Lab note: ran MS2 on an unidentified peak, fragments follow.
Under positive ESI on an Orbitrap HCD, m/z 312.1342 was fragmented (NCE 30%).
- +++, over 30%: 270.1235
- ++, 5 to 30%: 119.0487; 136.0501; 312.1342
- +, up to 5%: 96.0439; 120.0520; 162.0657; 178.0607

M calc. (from [M+H]+): 312.1342 - 1.0073 = 311.1269 Da
Candidate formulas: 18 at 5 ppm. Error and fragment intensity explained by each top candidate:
C17H17N3O3 -0.2 ppm, 99%
C12H18ClN7O +2.5 ppm, 99%
C11H18N7O2P +3.1 ppm, 100%
C10H14FN9O2 +4.7 ppm, 100%
Equal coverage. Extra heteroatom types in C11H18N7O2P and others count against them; C17H17N3O3 stands (-0.2 ppm, RDBE 11).
Going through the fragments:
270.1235 C15H16N3O2+, loss of ketene (C2H2O)
136.0501 C6H6N3O+, loss of C11H12O2
119.0487 C8H7O+, loss of C9H11N3O2
Suggested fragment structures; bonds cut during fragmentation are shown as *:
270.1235 *Nc1ncc2c(n1)CC(c1ccc(OC)cc1)CC2=O
136.0501 *c1cnc(NC(C)=O)nc1*
119.0487 *C(*)c1ccc(OC)cc1
The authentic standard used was N-[7-(4-methoxyphenyl)-5-oxo-7,8-dihydro-6H-quinazolin-2-yl]acetamide, C17H17N3O3, SMILES COc1ccc(C2CC(=O)c3cnc(NC(C)=O)nc3C2)cc1.
